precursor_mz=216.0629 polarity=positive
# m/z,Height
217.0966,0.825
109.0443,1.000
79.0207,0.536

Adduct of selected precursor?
[M+Na]+
Candidate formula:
C10H11NO3
Which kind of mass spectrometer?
Orbitrap ID-X
Collision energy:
NCE 30%
